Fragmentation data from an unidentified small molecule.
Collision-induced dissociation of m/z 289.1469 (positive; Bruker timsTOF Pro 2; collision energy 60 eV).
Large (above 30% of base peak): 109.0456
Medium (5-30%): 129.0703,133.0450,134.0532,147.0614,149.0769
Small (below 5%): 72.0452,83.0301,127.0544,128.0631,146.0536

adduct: [M+H]+
formula: C15H17FN4O
smiles: O=C(CCn1cncn1)NC1CCCc2c(F)cccc21
